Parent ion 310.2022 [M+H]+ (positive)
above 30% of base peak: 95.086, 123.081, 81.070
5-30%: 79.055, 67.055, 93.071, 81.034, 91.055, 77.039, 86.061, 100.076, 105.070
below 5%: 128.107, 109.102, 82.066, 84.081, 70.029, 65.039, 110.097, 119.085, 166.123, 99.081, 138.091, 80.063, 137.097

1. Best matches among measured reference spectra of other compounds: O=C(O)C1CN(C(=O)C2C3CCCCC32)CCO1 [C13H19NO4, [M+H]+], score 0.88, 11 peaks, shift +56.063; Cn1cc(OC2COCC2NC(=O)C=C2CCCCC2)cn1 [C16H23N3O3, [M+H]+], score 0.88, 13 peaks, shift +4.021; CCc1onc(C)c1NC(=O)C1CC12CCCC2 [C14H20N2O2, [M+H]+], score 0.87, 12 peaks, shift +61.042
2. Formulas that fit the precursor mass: C17H27NO4 (+3.0 ppm), C15H32FNS2 (-3.5 ppm), C11H28N5O3P (+6.3 ppm), C10H24FN7O3 (+7.9 ppm); 14 CHNOPSFCl formulas within 10 ppm
3. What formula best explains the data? C17H27NO4
4. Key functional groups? carboxylic acid, amide
5. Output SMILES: O=C(O)CC1(CC(=O)N2CCOCC3(CC3)C2)CCCCC1
6. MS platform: Bruker timsTOF Pro 2
7. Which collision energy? 60 eV
8. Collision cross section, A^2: 172.2
